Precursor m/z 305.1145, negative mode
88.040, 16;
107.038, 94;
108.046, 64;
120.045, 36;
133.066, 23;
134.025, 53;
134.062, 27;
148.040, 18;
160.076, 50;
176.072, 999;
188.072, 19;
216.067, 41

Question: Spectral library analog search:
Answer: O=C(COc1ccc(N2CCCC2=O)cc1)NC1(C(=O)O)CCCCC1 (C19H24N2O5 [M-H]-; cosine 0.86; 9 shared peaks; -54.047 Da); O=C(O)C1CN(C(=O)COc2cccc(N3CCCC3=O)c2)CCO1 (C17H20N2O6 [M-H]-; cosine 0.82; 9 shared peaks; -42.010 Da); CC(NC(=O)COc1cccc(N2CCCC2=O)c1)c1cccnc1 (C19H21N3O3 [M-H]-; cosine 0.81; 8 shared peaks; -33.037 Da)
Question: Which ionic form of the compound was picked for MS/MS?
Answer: [M-H]-
Question: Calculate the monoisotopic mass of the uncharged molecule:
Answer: 306.1216
Question: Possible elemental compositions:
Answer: C15H18N2O5 (+0.7 ppm), C12H22ClF3O3 (+2.7 ppm), C11H22F3O4P (+3.3 ppm), C13H17F3N2O3 (+8.7 ppm); 39 CHNOPSFCl formulas within 10 ppm
Question: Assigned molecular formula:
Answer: C15H18N2O5
Question: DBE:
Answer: 8
Question: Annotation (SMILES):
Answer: CN(CC(=O)O)C(=O)COc1ccc(N2CCCC2=O)cc1
Question: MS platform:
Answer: Bruker timsTOF Pro 2
Question: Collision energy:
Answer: 40 eV
Question: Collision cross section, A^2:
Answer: 181.7
